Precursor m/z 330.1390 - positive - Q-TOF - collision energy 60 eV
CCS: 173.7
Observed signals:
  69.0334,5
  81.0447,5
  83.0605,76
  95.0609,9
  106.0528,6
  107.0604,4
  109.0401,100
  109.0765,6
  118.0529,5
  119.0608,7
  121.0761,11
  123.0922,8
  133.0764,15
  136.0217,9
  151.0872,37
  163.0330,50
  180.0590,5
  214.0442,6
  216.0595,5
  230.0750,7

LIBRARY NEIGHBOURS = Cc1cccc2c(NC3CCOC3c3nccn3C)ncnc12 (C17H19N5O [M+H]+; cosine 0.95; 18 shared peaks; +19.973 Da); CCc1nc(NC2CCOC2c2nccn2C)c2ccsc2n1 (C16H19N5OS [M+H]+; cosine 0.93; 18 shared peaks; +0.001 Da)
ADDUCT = [M+H]+
FORMULA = C16H19N5OS
SMILES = Cc1nc(NC2CCOC2c2nccn2C)c2c(C)csc2n1
